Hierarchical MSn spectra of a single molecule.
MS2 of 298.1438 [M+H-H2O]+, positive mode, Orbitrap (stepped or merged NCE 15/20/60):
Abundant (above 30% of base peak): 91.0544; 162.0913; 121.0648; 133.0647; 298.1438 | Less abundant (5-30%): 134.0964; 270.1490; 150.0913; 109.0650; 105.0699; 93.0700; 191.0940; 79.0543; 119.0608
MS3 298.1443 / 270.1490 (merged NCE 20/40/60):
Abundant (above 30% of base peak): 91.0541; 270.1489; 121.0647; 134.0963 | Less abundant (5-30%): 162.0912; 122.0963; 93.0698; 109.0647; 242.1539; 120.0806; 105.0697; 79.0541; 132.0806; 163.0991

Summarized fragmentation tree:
C18H20NO3+, minus CO gives C17H20NO2+
1. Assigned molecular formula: C18H21NO4
2. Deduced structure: Cc1ccccc1OCC(=O)NCC(O)(c1ccco1)C1CC1
